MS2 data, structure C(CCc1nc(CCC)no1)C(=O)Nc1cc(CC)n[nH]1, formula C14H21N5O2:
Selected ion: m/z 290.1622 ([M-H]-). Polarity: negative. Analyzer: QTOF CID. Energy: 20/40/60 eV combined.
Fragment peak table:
m/e | RelativeIntensity
----- | -----
290.162 | 27
164.083 | 33
152.083 | 39
136.052 | 5
125.072 | 5
110.072 | 100
95.049 | 4
CCS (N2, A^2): 182.5
